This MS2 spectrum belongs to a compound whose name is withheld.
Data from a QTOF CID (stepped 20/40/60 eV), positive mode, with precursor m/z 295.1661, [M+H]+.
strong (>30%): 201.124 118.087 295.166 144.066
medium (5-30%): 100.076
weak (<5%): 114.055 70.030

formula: C15H22N2O4
smiles: CC(CNC(=O)N1CCOC(CO)C1)Oc1ccccc1
name: 2-(hydroxymethyl)-N-(2-phenoxypropyl)morpholine-4-carboxamide
